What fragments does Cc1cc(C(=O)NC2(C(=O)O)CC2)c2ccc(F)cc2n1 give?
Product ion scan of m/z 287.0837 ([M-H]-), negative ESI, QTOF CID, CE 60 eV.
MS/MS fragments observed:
large [> 30 %]: 140.0501 [C10H6N-]. medium [5–30 %]: 160.0558 [C10H7FN-]	213.0471 [C12H6FN2O-]	174.0715. small [≤ 5 %]: 158.0413 [C10H5FN-]	160.0708.
Collision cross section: 169.7
